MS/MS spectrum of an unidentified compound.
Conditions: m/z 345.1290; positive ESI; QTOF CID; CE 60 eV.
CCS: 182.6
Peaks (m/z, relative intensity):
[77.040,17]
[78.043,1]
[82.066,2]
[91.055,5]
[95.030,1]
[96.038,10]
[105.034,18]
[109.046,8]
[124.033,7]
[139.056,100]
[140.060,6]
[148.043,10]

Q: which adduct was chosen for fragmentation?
[M+H]+
Which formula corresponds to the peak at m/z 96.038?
C6H5F+
Mass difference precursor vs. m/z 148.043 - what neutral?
C10H12FNO2
Characteristic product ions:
109.046 = fluorobenzyl
What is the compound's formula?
C15H21FN2O4S
SMILES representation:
COc1ccc(CN(C)C(=O)CN2CCS(=O)(=O)CC2)cc1F
